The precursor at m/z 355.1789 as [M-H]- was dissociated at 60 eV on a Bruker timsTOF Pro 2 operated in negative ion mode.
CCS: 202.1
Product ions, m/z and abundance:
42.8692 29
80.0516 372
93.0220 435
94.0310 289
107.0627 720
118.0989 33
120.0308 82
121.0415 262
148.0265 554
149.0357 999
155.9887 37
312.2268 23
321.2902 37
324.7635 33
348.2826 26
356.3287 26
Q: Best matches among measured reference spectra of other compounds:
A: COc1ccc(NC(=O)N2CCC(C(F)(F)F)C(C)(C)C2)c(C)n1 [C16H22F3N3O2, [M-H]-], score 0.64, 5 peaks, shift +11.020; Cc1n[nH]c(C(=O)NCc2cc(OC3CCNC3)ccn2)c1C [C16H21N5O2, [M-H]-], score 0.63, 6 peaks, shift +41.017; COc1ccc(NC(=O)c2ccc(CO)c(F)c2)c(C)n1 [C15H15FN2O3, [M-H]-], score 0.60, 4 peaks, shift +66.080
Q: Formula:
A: C19H24N4O3
Q: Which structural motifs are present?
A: amide; pyridine; pyrazole
Q: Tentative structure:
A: CC1Cc2c(C(=O)NCc3cc(OC4CCC4)ccn3)n[nH]c2C(C)O1
